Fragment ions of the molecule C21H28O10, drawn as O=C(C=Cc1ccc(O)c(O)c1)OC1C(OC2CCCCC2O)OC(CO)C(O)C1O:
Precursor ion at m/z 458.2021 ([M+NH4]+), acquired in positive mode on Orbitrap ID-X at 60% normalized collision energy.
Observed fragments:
69.0333:6[C4H5O+] 89.0384:3[C7H5+] 117.0334:6[C8H5O+] 135.0441:17[C8H7O2+] 145.0285:18[C9H5O2+] 163.0392:100[C9H7O3+]
